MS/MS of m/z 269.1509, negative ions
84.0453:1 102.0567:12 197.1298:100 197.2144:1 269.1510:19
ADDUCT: [M-H]-
CANDIDATE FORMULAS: C13H22N2O4 (+0.8 ppm), C14H23FN2S (+5.8 ppm), C11H19FN6O (-8.4 ppm); 13 CHNOPSFCl formulas within 10 ppm
FORMULA: C13H22N2O4
FRAGMENTS: 197.1298 C10H17N2O2-, 102.0567 C4H8NO2-
SMILES: CC(C)C(C(=O)N(C)CCC(=O)O)N1CCCC1=O
NAME: 3-[N,3-dimethyl-2-(2-oxopyrrolidin-1-yl)butanamido]propanoic acid
INSTRUMENT: Bruker timsTOF Pro 2
COLLISION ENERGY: 20 eV
CCS: 163.2
